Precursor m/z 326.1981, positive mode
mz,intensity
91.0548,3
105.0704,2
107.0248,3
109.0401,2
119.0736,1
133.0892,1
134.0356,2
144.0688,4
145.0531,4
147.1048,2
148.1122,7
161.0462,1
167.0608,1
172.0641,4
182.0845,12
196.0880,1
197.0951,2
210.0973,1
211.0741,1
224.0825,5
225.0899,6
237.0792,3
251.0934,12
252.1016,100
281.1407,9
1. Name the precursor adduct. [M+H]+
2. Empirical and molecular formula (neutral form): C18H23N5O
3. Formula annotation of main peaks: 281.1407 C16H17N4O+, 252.1016 C14H12N4O+, 251.0934 C14H11N4O+
4. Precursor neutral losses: C2H7N (dimethylamine or ethylamine) to 281.1407
5. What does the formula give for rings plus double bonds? 10
6. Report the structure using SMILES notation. CCN(Cc1ccc(CN(C)C)cc1)c1ncnc2onc(C)c12
7. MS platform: Bruker timsTOF Pro 2
8. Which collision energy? 40 eV
9. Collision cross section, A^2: 170.3
